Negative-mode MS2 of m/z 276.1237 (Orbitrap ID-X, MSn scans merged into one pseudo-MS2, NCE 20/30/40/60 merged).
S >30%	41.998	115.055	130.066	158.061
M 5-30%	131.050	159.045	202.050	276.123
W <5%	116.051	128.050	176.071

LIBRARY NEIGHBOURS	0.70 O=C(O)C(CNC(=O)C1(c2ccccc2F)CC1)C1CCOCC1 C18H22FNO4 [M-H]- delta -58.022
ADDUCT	[M-H]-
FORMULA	C15H19NO4
FRAGMENTS	202.050 C11H8NO3-, 159.045 C10H7O2-, 158.061 C10H8NO-, 131.050 C9H7O-, 130.066 C9H8N-, 115.055 C9H7-, 41.998 CNO-
CLASS	Tetrahydroisoquinolines
NAME	Boc-D-Tic-OH
SMILES	OC(=O)C1Cc2ccccc2CN1C(=O)OC(C)(C)C
